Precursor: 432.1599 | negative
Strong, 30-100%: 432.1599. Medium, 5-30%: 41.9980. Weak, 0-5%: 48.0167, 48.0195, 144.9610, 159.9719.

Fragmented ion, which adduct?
[M-H]-
What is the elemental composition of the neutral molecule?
C23H29Cl2N3O
Give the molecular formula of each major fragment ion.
159.9719 C6H4Cl2N-, 144.9610 C6H3Cl2-, 41.9980 CNO-
Note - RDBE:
10
Structural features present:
tertiary amine; urea; benzene ring; piperidine; aryl chloride
Please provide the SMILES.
CCCCN1CCC(N(Cc2ccccc2)C(=O)Nc2ccc(Cl)c(Cl)c2)CC1
Identify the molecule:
NAcM-OPT
MS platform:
Orbitrap ID-X
Collision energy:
NCE 20
